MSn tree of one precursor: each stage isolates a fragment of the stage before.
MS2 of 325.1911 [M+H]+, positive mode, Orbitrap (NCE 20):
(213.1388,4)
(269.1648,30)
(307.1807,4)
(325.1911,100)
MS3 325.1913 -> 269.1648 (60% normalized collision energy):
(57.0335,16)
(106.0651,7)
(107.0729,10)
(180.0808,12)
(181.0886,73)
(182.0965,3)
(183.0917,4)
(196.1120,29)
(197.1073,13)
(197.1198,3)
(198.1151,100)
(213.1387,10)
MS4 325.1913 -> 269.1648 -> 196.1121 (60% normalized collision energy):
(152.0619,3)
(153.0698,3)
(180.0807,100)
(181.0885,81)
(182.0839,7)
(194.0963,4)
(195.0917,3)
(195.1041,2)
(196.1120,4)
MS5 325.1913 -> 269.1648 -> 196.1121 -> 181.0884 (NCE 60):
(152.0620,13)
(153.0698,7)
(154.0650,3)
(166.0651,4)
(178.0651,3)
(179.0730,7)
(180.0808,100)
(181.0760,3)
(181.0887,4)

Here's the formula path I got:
C20H25N2O2+ -(C3H4O)-> C17H21N2O+ -(C3H7NO)-> C14H14N+ -(CH3)-> C13H11N+
MolecularFormula: C20H24N2O2. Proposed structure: CCC(=O)Nc1ccc(-c2ccc(NC(=O)CC)c(C)c2)cc1C.
